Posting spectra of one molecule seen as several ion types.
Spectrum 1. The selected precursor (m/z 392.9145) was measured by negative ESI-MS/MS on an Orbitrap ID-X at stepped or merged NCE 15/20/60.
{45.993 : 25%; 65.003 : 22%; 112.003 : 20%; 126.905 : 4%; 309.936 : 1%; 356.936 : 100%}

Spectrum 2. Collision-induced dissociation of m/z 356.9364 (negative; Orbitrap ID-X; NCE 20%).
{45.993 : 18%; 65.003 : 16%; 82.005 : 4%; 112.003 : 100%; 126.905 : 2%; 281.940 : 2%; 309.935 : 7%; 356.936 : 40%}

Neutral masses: 357.9451 from 392.9145 as [M+Cl]-; 357.9437 from 356.9364 as [M-H]-.
Formula: C11H7IN2O4
Fragments: from the [M-H]- precursor, 309.935 C11H5INO2-; 112.003 C4H2NO3-; 82.005 C4H2O2-; 65.003 C4HO-; 45.993 NO2-
Smiles: O=C(Nc1ccc(I)cc1)c1ccc([N+](=O)[O-])o1
